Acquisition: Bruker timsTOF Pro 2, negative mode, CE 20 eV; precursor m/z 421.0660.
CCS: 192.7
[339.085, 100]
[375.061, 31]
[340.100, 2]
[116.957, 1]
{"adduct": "[M+HCOO]-", "formula": "C15H21ClN2O3S2", "rdbe": "6", "smiles": "CN(CC(=O)NCCC1=CCCCC1)S(=O)(=O)c1ccc(Cl)s1", "name": "N-[2-(cyclohex-1-en-1-yl)ethyl]-2-(N-methyl-5-chlorothiophene-2-sulfonamido)acetamide"}
